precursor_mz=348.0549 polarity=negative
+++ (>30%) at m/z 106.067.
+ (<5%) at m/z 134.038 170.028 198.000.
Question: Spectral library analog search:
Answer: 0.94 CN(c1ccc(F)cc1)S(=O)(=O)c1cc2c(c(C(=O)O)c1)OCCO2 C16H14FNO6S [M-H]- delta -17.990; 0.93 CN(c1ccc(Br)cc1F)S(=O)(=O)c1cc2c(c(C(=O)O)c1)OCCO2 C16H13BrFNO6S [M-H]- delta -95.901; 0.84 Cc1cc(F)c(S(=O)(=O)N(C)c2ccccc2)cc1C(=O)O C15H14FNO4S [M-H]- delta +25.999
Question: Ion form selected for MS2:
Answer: [M-H]-
Question: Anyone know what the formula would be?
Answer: C16H15NO6S
Question: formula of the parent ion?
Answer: C16H14NO6S-
Question: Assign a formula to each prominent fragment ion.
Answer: 170.028 C7H8NO2S-; 106.067 C7H8N-
Question: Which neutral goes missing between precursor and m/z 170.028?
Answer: C9H6O4
Question: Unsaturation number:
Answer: 10
Question: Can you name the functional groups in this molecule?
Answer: carboxylic acid; aniline nitrogen; sulfonamide; benzene ring
Question: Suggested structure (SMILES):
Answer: Cc1ccc(NS(=O)(=O)c2cc3c(c(C(=O)O)c2)OCCO3)cc1
Question: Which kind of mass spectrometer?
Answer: Bruker timsTOF Pro 2
Question: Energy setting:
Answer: 40 eV
Question: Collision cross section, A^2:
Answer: 181.3
